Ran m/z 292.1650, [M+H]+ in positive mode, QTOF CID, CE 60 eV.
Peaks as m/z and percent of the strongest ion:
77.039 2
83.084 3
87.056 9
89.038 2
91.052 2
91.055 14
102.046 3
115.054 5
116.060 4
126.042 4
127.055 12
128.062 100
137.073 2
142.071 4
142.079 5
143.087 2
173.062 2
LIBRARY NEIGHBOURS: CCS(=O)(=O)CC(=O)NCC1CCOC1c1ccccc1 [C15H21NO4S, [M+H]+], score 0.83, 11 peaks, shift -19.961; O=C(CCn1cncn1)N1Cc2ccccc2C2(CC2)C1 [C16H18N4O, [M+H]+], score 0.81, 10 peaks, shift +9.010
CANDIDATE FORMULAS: C9H22N7O2P (+1.6 ppm), C15H21N3O3 (-2.0 ppm), C8H18FN9O2 (+3.3 ppm), C8H21N9OS (-4.3 ppm), C13H26NO4P (-7.6 ppm); 14 CHNOPSFCl formulas within 10 ppm
FORMULA: C15H21N3O3
FRAGMENTS: 142.079 C11H10+; 128.062 C10H8+; 127.055 C10H7+; 126.042 C5H6N2O2+; 116.060 C4H8N2O2+; 115.054 C9H7+; 91.055 C7H7+; 87.056 C3H7N2O+
DIAGNOSTIC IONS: 91.055 = benzyl/tropylium
SMILES: NCC(=O)NCC(=O)NCC1CCOC1c1ccccc1
